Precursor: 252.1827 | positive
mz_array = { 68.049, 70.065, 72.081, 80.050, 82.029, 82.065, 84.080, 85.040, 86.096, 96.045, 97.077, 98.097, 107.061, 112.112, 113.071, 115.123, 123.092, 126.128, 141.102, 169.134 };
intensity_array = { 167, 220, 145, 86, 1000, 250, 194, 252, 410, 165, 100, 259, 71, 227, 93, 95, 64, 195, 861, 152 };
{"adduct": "[M+H]+", "formula": "C12H21N5O", "fragments": "141.102 C7H13N2O+, 86.096 C5H12N+, 82.029 C4H4NO+", "diagnostic_ions": "70.065 = pyrrolinium (proline/pyrrolidine immonium)", "groups": "amide, tertiary amine, pyrrolidine", "smiles": "CCN(CC)C1CCN(C(=O)c2cnnn2C)C1", "instrument": "Bruker timsTOF Pro 2", "collision_energy": "40 eV", "ccs": "158.2"}
